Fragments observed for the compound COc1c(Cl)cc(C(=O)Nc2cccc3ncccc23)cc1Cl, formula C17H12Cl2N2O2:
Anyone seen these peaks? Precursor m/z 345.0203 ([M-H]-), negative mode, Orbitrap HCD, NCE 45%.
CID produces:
41.998 Th, 0.16
124.979 Th, 0.04
144.961 Th, 0.05
159.948 Th, 0.19
169.040 Th, 0.10
175.943 Th, 0.02
285.982 Th, 0.44
300.993 Th, 0.15
328.988 Th, 1.00
329.996 Th, 0.10
345.019 Th, 0.05
